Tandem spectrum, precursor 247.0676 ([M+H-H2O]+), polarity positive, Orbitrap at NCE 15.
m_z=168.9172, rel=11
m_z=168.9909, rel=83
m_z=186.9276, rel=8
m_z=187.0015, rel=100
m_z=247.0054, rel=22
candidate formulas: C13H10F2N2O2 (-0.6 ppm), C5H12ClF3N6O (-1.6 ppm), C15H14ClFO (-3.2 ppm), C9H17N2O3PS (+4.3 ppm), C16H12N2S (-4.7 ppm); 17 CHNOPSFCl formulas within 5 ppm
formula: C13H10F2N2O2
